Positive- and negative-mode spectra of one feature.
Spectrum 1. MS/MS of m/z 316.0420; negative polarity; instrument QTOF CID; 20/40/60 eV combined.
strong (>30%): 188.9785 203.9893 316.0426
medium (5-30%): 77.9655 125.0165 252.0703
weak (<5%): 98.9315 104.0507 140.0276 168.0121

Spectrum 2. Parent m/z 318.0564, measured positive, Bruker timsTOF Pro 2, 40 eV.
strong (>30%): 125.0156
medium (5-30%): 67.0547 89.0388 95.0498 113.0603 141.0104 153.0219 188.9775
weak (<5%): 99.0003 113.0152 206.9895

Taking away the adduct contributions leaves 317.0493 from 316.0420 as [M-H]-, 317.0491 from 318.0564 as [M+H]+.
1. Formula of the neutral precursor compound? C13H16ClNO4S
2. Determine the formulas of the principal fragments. from the [M-H]- precursor, 252.0703 C12H14NO3S-, 203.9893 C7H7ClNO2S-, 188.9785 C7H6ClO2S-, 125.0165 C7H6Cl-, 77.9655 NO2S-
3. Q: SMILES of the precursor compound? O=S(=O)(NC(CC(=C)C)C(=O)O)c1ccc(C)cc1Cl
